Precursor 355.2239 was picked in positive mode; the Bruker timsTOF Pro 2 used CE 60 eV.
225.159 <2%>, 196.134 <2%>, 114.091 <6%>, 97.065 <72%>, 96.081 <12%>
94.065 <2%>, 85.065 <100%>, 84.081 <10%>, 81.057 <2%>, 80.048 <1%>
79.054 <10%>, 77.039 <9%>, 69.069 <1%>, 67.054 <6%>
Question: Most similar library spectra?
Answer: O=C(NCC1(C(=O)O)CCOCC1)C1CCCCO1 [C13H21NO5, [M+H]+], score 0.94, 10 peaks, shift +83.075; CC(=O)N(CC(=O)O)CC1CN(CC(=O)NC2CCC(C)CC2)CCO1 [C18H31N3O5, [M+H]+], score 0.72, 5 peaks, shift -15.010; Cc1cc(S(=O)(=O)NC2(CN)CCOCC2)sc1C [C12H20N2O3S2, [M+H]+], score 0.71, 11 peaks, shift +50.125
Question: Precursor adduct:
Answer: [M+H]+
Question: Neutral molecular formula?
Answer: C18H30N2O5
Question: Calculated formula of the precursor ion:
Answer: C18H31N2O5+
Question: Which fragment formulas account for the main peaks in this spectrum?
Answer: 114.091 C6H12NO+; 97.065 C6H9O+; 96.081 C6H10N+; 85.065 C5H9O+; 84.081 C5H10N+; 79.054 C6H7+; 77.039 C6H5+; 67.054 C5H7+
Question: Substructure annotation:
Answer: amide
Question: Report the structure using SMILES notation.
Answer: O=C(NCC1(NC(=O)C2CCCCO2)CCOCC1)C1CCCCO1
